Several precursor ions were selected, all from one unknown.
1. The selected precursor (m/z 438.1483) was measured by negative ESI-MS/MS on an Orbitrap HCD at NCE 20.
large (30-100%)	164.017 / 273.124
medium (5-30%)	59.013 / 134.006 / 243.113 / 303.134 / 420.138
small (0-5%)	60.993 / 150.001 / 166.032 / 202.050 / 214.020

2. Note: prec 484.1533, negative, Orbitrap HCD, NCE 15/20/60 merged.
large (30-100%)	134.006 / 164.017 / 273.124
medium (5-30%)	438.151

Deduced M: 439.1556 from 438.1483 as [M-H]-, 439.1551 from 484.1533 as [M+HCOO]-.
- Deduce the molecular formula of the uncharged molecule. C23H25N3O4S
- Top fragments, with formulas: from the [M-H]- precursor, 420.138 C23H22N3O3S-, 303.134 C16H19N2O4-, 273.124 C15H17N2O3-, 164.017 C8H6NOS-, 134.006 C7H4NS-
- Please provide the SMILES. O=C(NC(Cc1ccccc1)C(=O)N1CCCC1)C(O)C(O)c1nc2ccccc2s1
